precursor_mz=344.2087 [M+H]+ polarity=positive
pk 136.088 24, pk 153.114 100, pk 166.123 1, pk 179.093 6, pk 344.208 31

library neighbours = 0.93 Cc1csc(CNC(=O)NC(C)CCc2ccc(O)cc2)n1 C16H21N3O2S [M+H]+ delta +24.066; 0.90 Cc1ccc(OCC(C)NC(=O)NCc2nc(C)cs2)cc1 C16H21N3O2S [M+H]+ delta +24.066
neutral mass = 343.2008
formula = C18H25N5O2
fragments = 179.093 C8H11N4O+; 153.114 C7H13N4+; 136.088 C7H10N3+
rdbe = 9
smiles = Cc1nc2n(n1)CCCC2NC(=O)NC(C)C(C)Oc1ccccc1
name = 3-{2-methyl-5H,6H,7H,8H-[1,2,4]triazolo[1,5-a]pyridin-8-yl}-1-(3-phenoxybutan-2-yl)urea
instrument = Bruker timsTOF Pro 2
collision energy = 20 eV
ccs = 181.6
